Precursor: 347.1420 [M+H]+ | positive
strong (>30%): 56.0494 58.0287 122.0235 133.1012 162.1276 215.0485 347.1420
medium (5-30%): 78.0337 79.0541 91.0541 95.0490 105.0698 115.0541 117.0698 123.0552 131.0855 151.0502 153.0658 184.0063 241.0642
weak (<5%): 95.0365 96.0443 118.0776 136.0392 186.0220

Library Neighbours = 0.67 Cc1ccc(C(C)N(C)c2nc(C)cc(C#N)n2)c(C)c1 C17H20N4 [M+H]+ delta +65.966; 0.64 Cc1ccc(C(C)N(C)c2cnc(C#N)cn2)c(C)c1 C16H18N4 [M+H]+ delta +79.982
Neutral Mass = 346.1351
Candidate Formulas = C16H24FO5P (+0.5 ppm), C18H22N2O3S (-1.1 ppm), C13H22F4N2O2S (+2.6 ppm), C11H22N8OS2 (-3.1 ppm), C10H21ClF2N6O3 (+4.5 ppm); 39 CHNOPSFCl formulas within 5 ppm
Formula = C18H22N2O3S
Groups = amide; sulfone; benzene ring; pyridine
Smiles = Cc1ccc(C)c(C(C)N(C)C(=O)c2ccc(S(C)(=O)=O)nc2)c1
Instrument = Orbitrap ID-X, MSn scans merged into one pseudo-MS2
Collision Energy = merged NCE 20/30/40/60
